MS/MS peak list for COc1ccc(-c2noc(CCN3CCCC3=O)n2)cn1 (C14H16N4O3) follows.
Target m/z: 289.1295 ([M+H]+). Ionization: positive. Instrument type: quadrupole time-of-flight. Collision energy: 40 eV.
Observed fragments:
Large [30-100%]: [98.061 [C5H8NO+],150.067 [C7H8N3O+],151.052,204.078 [C10H10N3O2+]]
Medium [5-30%]: [70.066 [C4H8N+],86.060 [C4H8NO+],135.047,172.051 [C9H6N3O+],189.054]
Small [0-5%]: [136.028 [C6H4N2O2+],140.072,161.060]
Ion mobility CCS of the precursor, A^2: 167.1
